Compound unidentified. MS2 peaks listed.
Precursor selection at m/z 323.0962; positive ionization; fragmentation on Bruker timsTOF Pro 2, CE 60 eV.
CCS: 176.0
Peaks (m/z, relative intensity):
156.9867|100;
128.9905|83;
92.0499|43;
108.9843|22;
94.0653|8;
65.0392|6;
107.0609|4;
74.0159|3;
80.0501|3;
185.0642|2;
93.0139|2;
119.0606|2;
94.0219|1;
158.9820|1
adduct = [M+H]+
formula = C16H16ClFN2O2
smiles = COCCN(Cc1cccnc1)C(=O)c1ccc(Cl)cc1F
